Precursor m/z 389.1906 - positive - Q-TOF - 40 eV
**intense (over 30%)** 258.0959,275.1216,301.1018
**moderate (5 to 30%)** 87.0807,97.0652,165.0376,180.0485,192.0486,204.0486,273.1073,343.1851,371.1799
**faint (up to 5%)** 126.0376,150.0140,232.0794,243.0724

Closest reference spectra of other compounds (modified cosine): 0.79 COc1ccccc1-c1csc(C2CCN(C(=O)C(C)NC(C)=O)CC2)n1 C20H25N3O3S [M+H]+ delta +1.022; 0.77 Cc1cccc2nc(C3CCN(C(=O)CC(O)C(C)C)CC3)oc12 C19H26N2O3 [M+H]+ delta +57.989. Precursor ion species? [M+H]+. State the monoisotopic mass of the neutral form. 388.1821. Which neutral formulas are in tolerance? C16H31F3N2OS2 (+0.9 ppm), C21H28N2O3S (+3.2 ppm), C20H27F3O4 (-7.3 ppm), C22H29O4P (+7.7 ppm), C15H25FN6O5 (-9.6 ppm); 92 CHNOPSFCl formulas within 10 ppm. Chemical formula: C21H28N2O3S. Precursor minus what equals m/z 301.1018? C5H12O. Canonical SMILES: CCCC(C)(O)C(=O)N1CCC(c2nc(-c3ccccc3OC)cs2)CC1.
